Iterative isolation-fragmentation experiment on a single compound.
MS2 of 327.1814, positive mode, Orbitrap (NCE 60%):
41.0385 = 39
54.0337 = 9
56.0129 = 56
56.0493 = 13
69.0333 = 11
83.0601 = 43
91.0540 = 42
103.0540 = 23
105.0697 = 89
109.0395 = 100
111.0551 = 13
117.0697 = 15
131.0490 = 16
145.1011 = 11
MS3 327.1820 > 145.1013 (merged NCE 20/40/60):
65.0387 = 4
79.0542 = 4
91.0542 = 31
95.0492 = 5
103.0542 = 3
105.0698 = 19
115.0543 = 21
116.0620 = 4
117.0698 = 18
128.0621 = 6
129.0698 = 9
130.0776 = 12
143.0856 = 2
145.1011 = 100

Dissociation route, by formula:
C18H23N4O2+ -(C7H10N4O2)-> C11H13+
1. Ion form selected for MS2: [M+H]+
2. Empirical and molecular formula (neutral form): C18H22N4O2
3. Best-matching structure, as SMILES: CC1(C)CN(C(=O)NCc2nc(C3CC3)no2)C1c1ccccc1
